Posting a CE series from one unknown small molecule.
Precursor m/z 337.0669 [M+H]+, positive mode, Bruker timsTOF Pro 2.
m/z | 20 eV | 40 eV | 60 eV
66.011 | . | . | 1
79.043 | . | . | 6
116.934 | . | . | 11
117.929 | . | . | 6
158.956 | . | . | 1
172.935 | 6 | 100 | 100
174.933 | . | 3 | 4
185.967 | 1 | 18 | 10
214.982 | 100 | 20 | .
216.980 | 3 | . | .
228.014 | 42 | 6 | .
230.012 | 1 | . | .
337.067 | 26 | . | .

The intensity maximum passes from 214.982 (C7H8BrN2O+) at low energy to 172.935 (C4H2BrN2O+) at high energy.
fragments	228.014 C8H11BrN3+, 214.982 C7H8BrN2O+, 185.967 C5H5BrN3+, 172.935 C4H2BrN2O+
formula	C14H17BrN4O
smiles	Cc1cccnc1N(C)C(=O)c1nn(C(C)C)cc1Br
